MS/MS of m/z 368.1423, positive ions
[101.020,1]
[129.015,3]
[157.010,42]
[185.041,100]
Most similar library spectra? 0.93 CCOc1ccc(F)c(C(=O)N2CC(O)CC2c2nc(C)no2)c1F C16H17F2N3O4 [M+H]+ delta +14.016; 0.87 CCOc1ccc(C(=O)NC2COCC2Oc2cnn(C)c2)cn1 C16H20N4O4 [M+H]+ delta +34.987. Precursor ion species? [M+H]+. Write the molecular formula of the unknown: C17H19F2N3O4. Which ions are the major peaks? 185.041 C9H7F2O2+, 157.010 C7H3F2O2+, 129.015 C6H3F2O+. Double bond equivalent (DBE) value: 9. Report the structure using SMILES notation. CCOc1ccc(F)c(C(=O)N2CC(OC)CC2c2nnc(C)o2)c1F. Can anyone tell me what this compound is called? 2-[(2R,4S)-1-(3-ethoxy-2,6-difluorobenzoyl)-4-methoxypyrrolidin-2-yl]-5-methyl-1,3,4-oxadiazole. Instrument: Bruker timsTOF Pro 2. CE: 40 eV. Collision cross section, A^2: 183.2.
